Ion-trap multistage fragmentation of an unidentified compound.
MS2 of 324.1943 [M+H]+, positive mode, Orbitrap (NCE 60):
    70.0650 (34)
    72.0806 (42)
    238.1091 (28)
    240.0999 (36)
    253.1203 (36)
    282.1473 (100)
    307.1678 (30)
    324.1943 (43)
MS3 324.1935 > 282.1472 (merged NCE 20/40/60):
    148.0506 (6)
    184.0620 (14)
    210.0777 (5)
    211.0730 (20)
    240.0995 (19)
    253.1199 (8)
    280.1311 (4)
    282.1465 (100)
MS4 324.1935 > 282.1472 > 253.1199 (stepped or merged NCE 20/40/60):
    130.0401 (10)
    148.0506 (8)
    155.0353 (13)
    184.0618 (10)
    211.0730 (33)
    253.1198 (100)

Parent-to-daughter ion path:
C17H22N7+ -(C3H6)-> C14H16N7+ -(CH3N)-> C13H13N6+
Formula: C17H21N7
Smiles: N#Cc1c(N2CCCC2)nc(N)c2c(N)nc(N3CCCC3)cc12
